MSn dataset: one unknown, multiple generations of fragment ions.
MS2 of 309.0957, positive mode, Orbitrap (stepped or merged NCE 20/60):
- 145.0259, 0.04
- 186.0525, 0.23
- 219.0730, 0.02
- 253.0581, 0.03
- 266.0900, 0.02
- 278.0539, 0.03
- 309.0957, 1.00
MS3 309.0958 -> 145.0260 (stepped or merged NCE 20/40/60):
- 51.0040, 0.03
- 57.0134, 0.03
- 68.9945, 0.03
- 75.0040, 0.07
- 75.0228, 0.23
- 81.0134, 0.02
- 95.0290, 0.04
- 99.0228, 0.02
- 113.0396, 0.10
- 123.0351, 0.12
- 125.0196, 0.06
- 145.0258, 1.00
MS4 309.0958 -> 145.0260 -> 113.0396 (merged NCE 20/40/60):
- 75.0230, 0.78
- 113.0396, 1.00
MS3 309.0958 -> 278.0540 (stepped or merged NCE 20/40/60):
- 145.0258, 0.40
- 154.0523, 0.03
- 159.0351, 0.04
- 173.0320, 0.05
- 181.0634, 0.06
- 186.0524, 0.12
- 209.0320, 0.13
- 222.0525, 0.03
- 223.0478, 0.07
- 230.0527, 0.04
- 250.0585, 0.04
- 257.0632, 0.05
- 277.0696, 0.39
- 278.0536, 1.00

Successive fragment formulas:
C14H12F3N4O+ -(C7H8N4O)-> C7H4F3+
C14H12F3N4O+ -(CH5N)-> C13H7F3N3O+
- How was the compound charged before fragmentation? [M+H]+
- Suggest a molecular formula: C14H11F3N4O
- Identify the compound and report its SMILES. Cc1n[nH]c(=O)c2nn(-c3cccc(C(F)(F)F)c3)c(C)c12
- Known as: 3,4-dimethyl-2-(3-(trifluoromethyl)phenyl)-2H-pyrazolo[3,4-d]pyridazin-7(6H)-one
